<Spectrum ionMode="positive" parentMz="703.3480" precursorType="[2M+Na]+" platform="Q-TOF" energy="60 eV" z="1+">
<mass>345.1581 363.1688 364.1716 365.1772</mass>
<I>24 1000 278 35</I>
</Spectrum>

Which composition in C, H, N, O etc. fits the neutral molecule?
C20H24N2O3
What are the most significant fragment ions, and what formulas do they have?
363.1688 C20H24N2NaO3+
